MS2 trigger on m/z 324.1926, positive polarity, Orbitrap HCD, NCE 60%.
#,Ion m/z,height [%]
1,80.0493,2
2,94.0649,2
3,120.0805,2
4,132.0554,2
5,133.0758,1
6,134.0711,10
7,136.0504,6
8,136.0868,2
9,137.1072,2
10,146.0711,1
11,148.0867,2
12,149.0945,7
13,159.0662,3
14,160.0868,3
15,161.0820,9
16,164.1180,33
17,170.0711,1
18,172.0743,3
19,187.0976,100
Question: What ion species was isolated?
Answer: [M+H]+
Question: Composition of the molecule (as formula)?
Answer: C17H21N7
Question: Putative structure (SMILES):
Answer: CCc1c(C)ncnc1N1CCN(c2nccn3nccc23)CC1
